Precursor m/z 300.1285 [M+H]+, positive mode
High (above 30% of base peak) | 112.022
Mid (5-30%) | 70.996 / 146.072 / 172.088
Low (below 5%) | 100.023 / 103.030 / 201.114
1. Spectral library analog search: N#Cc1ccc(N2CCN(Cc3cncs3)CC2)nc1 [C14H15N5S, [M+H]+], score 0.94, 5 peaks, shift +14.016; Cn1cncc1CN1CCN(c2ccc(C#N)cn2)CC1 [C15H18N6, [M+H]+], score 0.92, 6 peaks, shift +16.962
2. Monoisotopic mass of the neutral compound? 299.1205
3. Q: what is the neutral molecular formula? C15H17N5S
4. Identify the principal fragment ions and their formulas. 172.088 C10H10N3+; 146.072 C8H8N3+; 112.022 C5H6NS+; 100.023 C4H6NS+
5. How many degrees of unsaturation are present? 10
6. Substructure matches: tertiary amine, nitrile, pyridine, piperazine, thiazole
7. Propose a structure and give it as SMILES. N1(c2ccc(C#N)cn2)CCN(Cc2cnc(C)s2)CC1
8. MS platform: Bruker timsTOF Pro 2
9. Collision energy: 40 eV
10. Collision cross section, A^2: 177.4
